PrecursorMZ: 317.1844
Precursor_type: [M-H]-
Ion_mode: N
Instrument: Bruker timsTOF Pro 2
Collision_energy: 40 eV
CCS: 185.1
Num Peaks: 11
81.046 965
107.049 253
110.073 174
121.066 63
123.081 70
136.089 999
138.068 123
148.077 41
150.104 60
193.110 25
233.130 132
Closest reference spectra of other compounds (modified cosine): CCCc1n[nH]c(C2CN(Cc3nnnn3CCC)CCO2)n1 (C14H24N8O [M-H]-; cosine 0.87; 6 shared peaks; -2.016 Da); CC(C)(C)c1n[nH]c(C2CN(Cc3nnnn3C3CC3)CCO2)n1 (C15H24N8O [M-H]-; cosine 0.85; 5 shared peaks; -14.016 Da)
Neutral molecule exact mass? 318.1917
Which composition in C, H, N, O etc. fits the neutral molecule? C14H22N8O
Molecular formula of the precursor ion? C14H21N8O-
Formula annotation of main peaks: 150.104 C8H12N3-, 138.068 C6H8N3O-, 136.089 C7H10N3-, 110.073 C5H8N3-, 81.046 C4H5N2-
Output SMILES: CCCc1n[nH]c(C2CN(Cc3nnnn3C3CC3)CCO2)n1
